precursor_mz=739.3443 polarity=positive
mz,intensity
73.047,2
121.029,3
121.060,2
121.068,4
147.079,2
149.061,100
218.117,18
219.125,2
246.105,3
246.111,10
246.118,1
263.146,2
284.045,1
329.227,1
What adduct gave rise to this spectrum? [2M+H]+
Formula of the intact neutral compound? C20H23N3O4
Proposed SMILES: CCOc1ccccc1C(=O)N1CCCC1C(=O)NCc1ccc(O)nc1
Instrument: Bruker timsTOF Pro 2
Which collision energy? 60 eV
Collision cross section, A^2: 254.5
